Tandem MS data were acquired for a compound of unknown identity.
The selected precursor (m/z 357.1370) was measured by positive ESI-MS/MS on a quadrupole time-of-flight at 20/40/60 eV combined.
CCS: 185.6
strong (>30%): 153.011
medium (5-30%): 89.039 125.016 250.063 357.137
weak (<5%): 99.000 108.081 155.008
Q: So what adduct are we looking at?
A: [M+H]+
Q: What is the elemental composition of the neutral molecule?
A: C20H21ClN2O2
Q: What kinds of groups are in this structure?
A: amide, benzene ring, pyrrolidine, aryl chloride
Q: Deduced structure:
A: Cc1ccc(C(=O)N2CCC(C(=O)N(C)c3ccccc3)C2)c(Cl)c1
